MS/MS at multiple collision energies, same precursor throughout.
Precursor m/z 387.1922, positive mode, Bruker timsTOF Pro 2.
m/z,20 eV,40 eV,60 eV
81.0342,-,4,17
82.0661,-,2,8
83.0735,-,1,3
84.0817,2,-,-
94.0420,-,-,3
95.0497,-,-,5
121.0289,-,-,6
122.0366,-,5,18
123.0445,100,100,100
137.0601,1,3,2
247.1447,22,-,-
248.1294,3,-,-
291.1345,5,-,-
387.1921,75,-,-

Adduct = [M+H]+
Formula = C21H26N2O5
Smiles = COc1ccccc1OCC(=O)N1CCC(NC(=O)c2cc(C)oc2C)CC1
